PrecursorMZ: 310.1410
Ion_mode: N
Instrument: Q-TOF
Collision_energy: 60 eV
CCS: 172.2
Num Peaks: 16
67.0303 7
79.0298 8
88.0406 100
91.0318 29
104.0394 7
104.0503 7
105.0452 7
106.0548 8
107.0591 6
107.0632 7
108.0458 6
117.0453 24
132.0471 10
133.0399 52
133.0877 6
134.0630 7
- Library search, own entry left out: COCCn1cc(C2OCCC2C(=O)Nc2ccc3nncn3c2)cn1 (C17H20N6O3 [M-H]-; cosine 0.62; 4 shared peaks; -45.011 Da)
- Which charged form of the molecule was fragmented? [M-H]-
- Formula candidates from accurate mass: C14H21N3O5 (+0.5 ppm), C12H18FN7O2 (-7.5 ppm), C10H17N9O3 (+9.1 ppm), C14H22ClN5O (-9.7 ppm); 29 CHNOPSFCl formulas within 10 ppm
- Which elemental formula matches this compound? C14H21N3O5
- What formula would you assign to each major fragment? 132.0471 C8H6NO-; 107.0632 C6H7N2-; 106.0548 C6H6N2-; 104.0394 C6H4N2-; 91.0318 C5H3N2-; 88.0406 C3H6NO2-; 79.0298 C4H3N2-; 67.0303 C3H3N2-
- Compound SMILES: COCCn1cc(C2OCCC2C(=O)NC(C)C(=O)O)cn1
